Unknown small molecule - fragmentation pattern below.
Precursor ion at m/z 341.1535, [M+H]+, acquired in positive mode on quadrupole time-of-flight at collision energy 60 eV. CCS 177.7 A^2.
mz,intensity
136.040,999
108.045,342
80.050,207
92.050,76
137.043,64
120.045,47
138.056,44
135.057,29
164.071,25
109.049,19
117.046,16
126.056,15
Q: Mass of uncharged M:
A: 340.1457
Q: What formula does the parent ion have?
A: C16H25N2O4S+
Q: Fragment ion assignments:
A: 138.056 C7H8NO2+; 136.040 C7H6NO2+; 120.045 C7H6NO+; 108.045 C6H6NO+; 92.050 C6H6N+; 80.050 C5H6N+
Q: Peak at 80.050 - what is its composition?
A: C5H6N+
Q: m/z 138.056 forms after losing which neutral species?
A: C9H17NO2S
Q: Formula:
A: C16H24N2O4S
Q: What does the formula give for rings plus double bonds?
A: 6
Q: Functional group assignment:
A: amide, pyridine
Q: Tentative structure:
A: n1c(C)ccc(C(=O)NC2CCCCC2S(C)(=O)=O)c1OCC
